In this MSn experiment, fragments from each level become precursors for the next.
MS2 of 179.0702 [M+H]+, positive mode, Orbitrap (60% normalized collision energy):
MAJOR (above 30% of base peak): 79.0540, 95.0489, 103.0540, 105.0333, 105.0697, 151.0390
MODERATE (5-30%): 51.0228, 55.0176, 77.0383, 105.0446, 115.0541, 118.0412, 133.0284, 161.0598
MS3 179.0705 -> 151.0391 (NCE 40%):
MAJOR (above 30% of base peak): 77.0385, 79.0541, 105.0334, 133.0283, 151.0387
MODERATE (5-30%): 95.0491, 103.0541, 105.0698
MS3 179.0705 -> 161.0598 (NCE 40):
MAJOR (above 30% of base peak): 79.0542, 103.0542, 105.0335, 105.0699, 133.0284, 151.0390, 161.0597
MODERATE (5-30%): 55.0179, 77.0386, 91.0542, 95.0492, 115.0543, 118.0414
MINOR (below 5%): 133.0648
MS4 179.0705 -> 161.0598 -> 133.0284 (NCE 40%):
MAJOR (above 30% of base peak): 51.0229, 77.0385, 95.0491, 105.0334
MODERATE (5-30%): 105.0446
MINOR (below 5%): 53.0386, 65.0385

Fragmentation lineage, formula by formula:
C10H11O3+ -(C2H4)-> C8H7O3+
C10H11O3+ -(H2O)-> C10H9O2+ -(C2H4)-> C8H5O2+
1. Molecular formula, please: C10H10O3
2. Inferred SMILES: CC1COc2c(C(=O)O)cccc21
